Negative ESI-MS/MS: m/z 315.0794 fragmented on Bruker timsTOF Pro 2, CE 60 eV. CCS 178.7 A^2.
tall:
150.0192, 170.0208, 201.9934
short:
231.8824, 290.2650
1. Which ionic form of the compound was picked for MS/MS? [M-H]-
2. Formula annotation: C14H15F3N2OS
3. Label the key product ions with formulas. 201.9934 C8H3F3NS-, 170.0208 C8H3F3N-
4. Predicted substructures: amide, nitrile, thioether, benzene ring, trifluoromethyl
5. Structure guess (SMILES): C(C)(C)(C)NC(=O)CSc1ccc(C#N)c(C(F)(F)F)c1
